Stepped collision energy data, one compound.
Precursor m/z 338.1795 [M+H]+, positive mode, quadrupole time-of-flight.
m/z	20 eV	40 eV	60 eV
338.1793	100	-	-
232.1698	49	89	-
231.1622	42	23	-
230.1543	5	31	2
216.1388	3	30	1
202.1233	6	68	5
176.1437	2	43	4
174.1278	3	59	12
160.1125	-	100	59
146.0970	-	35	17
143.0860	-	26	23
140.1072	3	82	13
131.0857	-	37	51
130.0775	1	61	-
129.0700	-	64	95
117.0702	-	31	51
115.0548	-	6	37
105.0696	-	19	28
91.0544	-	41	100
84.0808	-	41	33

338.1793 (C18H28NO3S+) dominates at low energy and 91.0544 (C7H7+) at high energy.
formula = C18H27NO3S
smiles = CC(C)S(=O)(=O)C(C)C(=O)N1CCCC(c2ccccc2)CC1
